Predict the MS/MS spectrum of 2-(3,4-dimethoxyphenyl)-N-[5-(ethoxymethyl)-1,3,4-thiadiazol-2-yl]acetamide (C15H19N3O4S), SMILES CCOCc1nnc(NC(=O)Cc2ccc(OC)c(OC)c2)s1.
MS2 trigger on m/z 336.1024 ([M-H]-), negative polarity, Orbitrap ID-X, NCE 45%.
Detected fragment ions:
[
- 57.975;40
- 68.001;4
- 72.986;9
- 121.029;7
- 136.052;20
- 158.039;27
- 162.031;2
- 204.053;25
- 219.076;100
]
